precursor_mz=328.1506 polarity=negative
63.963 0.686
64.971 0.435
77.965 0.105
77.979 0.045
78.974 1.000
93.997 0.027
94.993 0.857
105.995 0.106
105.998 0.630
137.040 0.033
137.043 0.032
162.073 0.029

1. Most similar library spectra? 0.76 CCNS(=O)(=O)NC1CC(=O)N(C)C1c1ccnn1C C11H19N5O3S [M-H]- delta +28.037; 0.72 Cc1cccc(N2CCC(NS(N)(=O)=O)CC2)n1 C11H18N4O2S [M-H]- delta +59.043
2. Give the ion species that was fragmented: [M-H]-
3. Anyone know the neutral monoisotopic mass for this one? 329.1573
4. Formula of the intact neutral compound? C15H24FN3O2S
5. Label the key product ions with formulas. 105.998 C2H4NO2S-; 94.993 H3N2O2S-; 78.974 HNO2S-; 64.971 HO2S-; 63.963 O2S-
6. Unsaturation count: 5
7. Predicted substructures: aniline nitrogen, sulfonamide, benzene ring, piperidine, aryl fluoride
8. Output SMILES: Cc1cc(F)ccc1N1CCCC(NS(=O)(=O)NC(C)C)C1
9. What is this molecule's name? {[1-(4-fluoro-2-methylphenyl)piperidin-3-yl]sulfamoyl}(propan-2-yl)amine
10. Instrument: Bruker timsTOF Pro 2
11. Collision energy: 60 eV
12. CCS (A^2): 178.3
